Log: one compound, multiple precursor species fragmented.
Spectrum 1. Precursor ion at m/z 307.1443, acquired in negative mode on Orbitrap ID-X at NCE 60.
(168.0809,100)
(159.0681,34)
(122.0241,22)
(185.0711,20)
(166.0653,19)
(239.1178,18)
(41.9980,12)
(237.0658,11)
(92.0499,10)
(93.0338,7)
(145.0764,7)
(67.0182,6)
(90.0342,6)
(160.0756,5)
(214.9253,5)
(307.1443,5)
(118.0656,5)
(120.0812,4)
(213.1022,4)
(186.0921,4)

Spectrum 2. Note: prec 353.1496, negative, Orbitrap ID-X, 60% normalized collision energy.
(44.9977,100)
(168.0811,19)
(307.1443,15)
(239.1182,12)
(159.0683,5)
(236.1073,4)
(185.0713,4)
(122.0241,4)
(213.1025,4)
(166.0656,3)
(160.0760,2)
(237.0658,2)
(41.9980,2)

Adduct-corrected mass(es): 308.1516 from 307.1443 as [M-H]-, 308.1514 from 353.1496 as [M+HCOO]-.
{"formula": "C19H20N2O2", "fragments": "from the [M+HCOO]- precursor, 307.1443 C19H19N2O2-; 239.1182 C15H15N2O-; 185.0713 C11H9N2O-; 168.0811 C12H10N-; 159.0683 C10H9NO-", "smiles": "CCN(C(=O)c1cccc(NC(=O)C2CC2)c1)c1ccccc1"}
